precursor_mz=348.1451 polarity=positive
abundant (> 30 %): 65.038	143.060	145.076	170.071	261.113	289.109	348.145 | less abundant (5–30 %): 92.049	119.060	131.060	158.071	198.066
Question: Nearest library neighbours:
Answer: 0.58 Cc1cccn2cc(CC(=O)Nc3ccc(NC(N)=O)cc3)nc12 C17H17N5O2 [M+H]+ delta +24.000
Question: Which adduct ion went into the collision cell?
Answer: [M+H]+
Question: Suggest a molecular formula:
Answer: C19H17N5O2
Question: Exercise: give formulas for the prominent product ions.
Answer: 289.109 C17H13N4O+, 261.113 C16H13N4+, 198.066 C11H8N3O+, 170.071 C10H8N3+, 158.071 C9H8N3+, 145.076 C9H9N2+, 143.060 C9H7N2+, 92.049 C6H6N+
Question: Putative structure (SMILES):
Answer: CNC(=O)c1cccc(N2CC(O)=C(c3nc4ccccc4[nH]3)C2=N)c1
Question: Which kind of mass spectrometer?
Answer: Orbitrap ID-X, MSn scans merged into one pseudo-MS2
Question: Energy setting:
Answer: merged NCE 20/40/45/60
